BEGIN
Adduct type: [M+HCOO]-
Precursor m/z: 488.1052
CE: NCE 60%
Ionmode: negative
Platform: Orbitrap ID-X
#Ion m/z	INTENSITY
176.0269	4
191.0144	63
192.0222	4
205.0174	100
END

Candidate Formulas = C22H22ClN3O3S (-0.1 ppm), C17H25ClF3N3OS2 (-2.2 ppm), C11H25Cl2F2N7O3S (-3.3 ppm), C20H21N5O3S2 (-3.6 ppm); 139 CHNOPSFCl formulas within 5 ppm
Formula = C22H22ClN3O3S
Smiles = O=c1ccc(-c2ccc(Cl)cc2)nn1CCNS(=O)(=O)c1ccc2c(c1)CCCC2
